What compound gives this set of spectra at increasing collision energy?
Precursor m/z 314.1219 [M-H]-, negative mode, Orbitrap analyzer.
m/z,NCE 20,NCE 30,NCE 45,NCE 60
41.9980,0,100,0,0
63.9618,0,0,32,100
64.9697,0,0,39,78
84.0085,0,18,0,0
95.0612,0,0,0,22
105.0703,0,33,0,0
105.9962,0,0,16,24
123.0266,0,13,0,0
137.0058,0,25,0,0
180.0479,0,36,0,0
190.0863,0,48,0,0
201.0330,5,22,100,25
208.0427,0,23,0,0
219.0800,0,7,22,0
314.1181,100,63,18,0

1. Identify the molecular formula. C18H21NO2S
2. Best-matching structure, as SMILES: N(CC(O)c1ccc(SC)cc1)C(=O)Cc1cccc(C)c1
